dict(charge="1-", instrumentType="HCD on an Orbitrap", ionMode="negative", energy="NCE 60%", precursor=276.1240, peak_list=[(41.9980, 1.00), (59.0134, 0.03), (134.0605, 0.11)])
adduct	[M-H]-
neutral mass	277.1314
formula	C15H19NO4
fragments	134.0605 C8H8NO-, 59.0134 C2H3O2-, 41.9980 CNO-
diagnostic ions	59.0134 = acetate or sugar cross-ring ion, 41.9980 = cyanate
smiles	Cc1ccc(C(=O)NC2(CC(=O)O)CCOCC2)cc1
